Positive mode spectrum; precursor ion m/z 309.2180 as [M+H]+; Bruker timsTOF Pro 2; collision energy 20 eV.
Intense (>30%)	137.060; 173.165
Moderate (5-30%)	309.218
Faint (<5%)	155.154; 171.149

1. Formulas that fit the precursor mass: C17H28N2O3 (+2.4 ppm), C11H29N6O2P (+5.7 ppm), C14H32N2O3S (-8.6 ppm), C12H26F2N6O (-9.4 ppm); 14 CHNOPSFCl formulas within 10 ppm
2. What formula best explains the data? C17H28N2O3
3. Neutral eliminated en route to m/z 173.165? C8H8O2
4. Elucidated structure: C1(C)CN(CC(C)(C)O)CCN1Cc1ccc(O)c(OC)c1
